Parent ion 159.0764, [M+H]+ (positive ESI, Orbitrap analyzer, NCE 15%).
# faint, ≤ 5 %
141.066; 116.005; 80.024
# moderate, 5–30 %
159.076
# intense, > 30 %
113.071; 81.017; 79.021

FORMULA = C6H10N2O3
